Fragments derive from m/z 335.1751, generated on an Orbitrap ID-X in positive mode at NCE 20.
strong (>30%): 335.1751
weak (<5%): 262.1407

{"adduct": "[M+H]+", "formula": "C21H22N2O2", "precursor_ion": "C21H23N2O2+"}
